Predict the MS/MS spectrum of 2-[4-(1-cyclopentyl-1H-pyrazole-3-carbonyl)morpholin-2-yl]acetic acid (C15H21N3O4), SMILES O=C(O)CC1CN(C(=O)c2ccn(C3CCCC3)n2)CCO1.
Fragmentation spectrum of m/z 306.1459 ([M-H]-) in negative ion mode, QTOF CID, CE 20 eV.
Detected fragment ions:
135.093,14[C8H11N2-] 179.082,100[C9H11N2O2-] 222.125,10[C11H16N3O2-]
306.146,94[C15H20N3O4-]
Ion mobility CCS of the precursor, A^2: 172.2
